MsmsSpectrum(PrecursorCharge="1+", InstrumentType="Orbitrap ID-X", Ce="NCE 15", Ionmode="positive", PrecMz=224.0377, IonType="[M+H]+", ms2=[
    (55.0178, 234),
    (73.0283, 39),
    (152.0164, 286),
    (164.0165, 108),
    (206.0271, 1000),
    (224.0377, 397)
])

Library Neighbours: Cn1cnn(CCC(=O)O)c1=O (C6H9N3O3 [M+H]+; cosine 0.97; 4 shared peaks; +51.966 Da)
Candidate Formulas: C10H9NO3S (+0.5 ppm), C8H11F2NS2 (+1.5 ppm), C10H7ClFN3 (-3.7 ppm), C7H10FNO4S (-4.6 ppm); 6 CHNOPSFCl formulas within 5 ppm
Formula: C10H9NO3S
Smiles: O=C(O)CCn1sc2ccccc2c1=O
